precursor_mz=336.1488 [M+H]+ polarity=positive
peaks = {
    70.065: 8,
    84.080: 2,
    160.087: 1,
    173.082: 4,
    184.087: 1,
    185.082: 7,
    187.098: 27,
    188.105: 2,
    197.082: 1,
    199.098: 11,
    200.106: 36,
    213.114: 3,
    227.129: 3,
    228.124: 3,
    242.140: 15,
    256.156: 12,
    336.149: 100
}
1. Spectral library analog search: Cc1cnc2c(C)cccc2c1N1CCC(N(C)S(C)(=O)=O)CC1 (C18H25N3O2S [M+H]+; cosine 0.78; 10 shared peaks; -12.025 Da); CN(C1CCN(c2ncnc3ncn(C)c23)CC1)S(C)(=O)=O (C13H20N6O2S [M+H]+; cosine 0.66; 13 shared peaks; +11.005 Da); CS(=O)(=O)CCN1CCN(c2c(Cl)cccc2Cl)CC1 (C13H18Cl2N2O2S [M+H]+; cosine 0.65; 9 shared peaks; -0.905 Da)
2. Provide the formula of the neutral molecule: C15H21N5O2S
3. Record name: N-methyl-N-(1-{2-methylpyrido[3,4-d]pyrimidin-4-yl}piperidin-4-yl)methanesulfonamide
4. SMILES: n1ccc2c(N3CCC(N(C)S(C)(=O)=O)CC3)nc(C)nc2c1
5. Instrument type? Orbitrap ID-X
6. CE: NCE 20/45/60 merged
